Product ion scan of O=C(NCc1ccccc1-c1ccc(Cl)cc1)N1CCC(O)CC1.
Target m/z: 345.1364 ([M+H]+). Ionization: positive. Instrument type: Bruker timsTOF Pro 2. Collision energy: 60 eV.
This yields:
84.082 (9, C5H10N+), 164.063 (2, C13H8+), 165.071 (100, C13H9+), 166.078 (80, C13H10+), 199.032 (2, C13H8Cl+)
CCS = 177.0
